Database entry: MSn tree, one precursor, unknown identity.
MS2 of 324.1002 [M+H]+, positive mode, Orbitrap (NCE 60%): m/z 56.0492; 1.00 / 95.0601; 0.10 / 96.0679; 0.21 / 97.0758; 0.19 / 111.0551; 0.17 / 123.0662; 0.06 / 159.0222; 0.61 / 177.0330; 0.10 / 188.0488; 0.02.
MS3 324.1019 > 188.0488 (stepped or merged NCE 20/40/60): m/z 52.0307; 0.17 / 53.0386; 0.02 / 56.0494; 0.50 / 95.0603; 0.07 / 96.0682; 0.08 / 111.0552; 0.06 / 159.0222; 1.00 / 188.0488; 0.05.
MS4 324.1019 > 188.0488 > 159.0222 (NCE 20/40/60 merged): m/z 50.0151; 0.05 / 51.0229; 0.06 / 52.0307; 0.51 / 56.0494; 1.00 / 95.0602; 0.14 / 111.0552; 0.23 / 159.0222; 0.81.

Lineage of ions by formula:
C14H18N3O4S+ -(C8H8O2)-> C6H10N3O2S+ -(CH3N)-> C5H7N2O2S+
Top-ranked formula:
C14H17N3O4S
SMILES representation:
Cc1c(S(=O)(=O)NCC(C(=O)O)c2ccccc2)cnn1C
